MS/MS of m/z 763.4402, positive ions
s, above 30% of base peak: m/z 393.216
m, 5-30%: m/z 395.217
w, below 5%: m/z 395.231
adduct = [2M+Na]+
formula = C22H30N2O3
fragments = 393.216 C22H30N2NaO3+
instrument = Bruker timsTOF Pro 2
collision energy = 40 eV
ccs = 269.3
